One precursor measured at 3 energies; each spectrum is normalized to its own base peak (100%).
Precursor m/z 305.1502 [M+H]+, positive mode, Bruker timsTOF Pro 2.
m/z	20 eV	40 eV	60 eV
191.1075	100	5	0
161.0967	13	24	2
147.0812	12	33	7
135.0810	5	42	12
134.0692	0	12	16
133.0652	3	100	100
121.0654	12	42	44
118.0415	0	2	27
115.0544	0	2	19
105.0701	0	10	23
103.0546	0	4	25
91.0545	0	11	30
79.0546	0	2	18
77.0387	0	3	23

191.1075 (C12H15O2+) dominates at low energy and 133.0652 (C9H9O+) at high energy.
Formula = C16H20N2O4
Smiles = COCc1noc(C2(c3ccc(OC)cc3)CCOCC2)n1
